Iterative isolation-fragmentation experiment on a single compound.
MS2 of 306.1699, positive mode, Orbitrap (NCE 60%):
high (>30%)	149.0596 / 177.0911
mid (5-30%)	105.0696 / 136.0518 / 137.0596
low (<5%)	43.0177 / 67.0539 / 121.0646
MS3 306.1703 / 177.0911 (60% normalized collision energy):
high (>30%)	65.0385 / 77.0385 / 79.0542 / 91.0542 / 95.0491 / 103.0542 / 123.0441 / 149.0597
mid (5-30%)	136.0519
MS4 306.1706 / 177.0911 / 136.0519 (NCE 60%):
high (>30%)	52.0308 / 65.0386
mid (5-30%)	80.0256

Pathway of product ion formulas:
C17H24NO4+, minus C6H11NO2 gives C11H13O2+, minus C3H5 gives C8H8O2+
Q: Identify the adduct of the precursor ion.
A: [M+H]+
Q: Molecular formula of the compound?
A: C17H23NO4
Q: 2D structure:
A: CC(C)(C(=O)NC1CCOCC1)c1ccc2c(c1)OCCO2
